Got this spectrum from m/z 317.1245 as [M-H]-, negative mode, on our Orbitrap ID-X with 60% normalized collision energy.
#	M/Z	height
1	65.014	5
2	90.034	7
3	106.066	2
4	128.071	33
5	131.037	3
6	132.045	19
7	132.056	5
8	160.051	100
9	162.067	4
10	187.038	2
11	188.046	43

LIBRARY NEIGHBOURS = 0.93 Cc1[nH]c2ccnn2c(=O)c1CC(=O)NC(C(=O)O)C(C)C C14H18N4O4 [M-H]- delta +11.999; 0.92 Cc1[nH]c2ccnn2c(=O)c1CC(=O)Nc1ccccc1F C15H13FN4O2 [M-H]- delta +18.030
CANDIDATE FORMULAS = C9H19N8O3P (0.0 ppm), C16H19FN4S (+1.0 ppm), C15H18N4O4 (-3.2 ppm); 21 CHNOPSFCl formulas within 5 ppm
FORMULA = C15H18N4O4
FRAGMENTS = 188.046 C9H6N3O2-; 162.067 C8H8N3O-; 160.051 C8H6N3O-; 132.056 C7H6N3-; 132.045 C8H6NO-; 128.071 C6H10NO2-; 90.034 C6H4N-
SMILES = Cc1nc2cc[nH]n2c(=O)c1CC(=O)N1CCCC(C(=O)O)C1
